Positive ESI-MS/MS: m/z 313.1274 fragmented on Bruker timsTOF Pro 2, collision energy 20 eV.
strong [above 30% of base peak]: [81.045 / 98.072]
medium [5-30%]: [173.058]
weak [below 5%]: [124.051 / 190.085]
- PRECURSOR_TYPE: [M+H]+
- Formula, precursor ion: C14H16F3N4O+
- Write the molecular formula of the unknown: C14H15F3N4O
- Which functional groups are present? urea, benzene ring, pyrazole, trifluoromethyl
- Any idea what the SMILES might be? c1(C)cc(C(F)(F)F)ccc1CNC(=O)NCc1cc[nH]n1
